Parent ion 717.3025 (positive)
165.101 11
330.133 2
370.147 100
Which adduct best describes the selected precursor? [2M+Na]+. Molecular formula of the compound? C14H20F3N5O2. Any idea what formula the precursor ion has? C28H40F6N10NaO4+. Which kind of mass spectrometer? Bruker timsTOF Pro 2. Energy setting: 20/40/60 eV combined. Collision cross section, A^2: 257.4.
